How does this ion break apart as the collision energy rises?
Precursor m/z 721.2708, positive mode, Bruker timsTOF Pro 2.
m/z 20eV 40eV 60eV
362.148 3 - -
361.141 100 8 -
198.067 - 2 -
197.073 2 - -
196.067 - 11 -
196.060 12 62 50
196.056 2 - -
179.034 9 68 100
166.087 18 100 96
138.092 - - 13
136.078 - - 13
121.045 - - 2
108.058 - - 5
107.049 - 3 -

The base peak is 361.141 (C18H21N2O6+) when the collision energy is low and 179.034 (C9H7O4+) when it is high.
Adduct: [2M+H]+
Formula: C18H20N2O6
Smiles: Cc1cc(C2(NC(=O)c3ccc(OCC(=O)O)cc3)CCOCC2)on1
